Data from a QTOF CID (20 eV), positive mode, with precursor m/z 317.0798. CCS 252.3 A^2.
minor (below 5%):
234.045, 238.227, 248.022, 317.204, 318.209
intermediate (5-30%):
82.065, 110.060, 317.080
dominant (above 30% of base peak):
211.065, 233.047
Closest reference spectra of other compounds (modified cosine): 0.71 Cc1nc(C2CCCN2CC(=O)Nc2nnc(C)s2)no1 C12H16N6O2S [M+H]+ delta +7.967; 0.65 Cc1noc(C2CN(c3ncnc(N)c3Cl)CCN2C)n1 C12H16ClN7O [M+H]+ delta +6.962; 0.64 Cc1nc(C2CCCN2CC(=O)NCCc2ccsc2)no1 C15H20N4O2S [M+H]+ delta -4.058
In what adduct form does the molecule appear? [M+Na]+
Anyone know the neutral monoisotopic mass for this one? 294.0899
Possible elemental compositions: C8H15FN6O3S (-1.6 ppm), C11H14N6O2S (+2.3 ppm), C9H16FN4O4P (+4.3 ppm), C18H15ClN2 (-6.1 ppm), C10H19Cl2F3N2 (+9.7 ppm); 45 CHNOPSFCl formulas within 10 ppm
Elemental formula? C11H14N6O2S
Major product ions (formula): 233.047 C8H10N4NaOS+; 211.065 C8H11N4OS+; 110.060 C6H8NO+; 82.065 C5H8N+
Neutral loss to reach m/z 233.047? C3H4N2O
SMILES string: Cc1nc(C2CCCN2CC(=O)Nc2nncs2)no1
